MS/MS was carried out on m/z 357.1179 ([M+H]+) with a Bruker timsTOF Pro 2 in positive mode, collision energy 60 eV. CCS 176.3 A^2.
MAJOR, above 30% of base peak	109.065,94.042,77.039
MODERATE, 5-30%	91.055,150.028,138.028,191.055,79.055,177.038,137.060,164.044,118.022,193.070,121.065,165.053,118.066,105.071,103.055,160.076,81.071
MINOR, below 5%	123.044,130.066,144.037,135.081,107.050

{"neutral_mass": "356.1096", "formula": "C15H15F3N4O3", "precursor_ion": "C15H16F3N4O3+", "fragments": "191.055 C6H6F3N4+, 177.038 C5H4F3N4+, 150.028 C4H3F3N3+, 138.028 C3H3F3N3+, 109.065 C7H9O+", "name": "2-(3-methoxyphenyl)-2-[3-(trifluoromethyl)-5H,6H,7H,8H-[1,2,4]triazolo[4,3-a]pyrazin-7-yl]acetic acid", "smiles": "N1(C(C(=O)O)c2cccc(OC)c2)CCn2c(nnc2C(F)(F)F)C1"}
